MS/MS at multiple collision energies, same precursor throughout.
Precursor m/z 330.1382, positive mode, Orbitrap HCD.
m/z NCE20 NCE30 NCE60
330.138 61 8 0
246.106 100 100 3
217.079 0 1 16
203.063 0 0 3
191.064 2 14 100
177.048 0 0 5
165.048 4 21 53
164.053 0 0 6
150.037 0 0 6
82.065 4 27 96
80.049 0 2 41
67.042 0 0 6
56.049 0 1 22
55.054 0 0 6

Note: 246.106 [C13H16N3S+] is the top peak at low CE, replaced by 191.064 [C10H11N2S+] once the energy is high.
Q: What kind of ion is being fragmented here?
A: [M+H]+
Q: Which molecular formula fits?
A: C16H19N5OS
Q: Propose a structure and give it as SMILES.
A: Cc1nnc(CN2CCN(c3nc4c(C)cccc4s3)CC2)o1
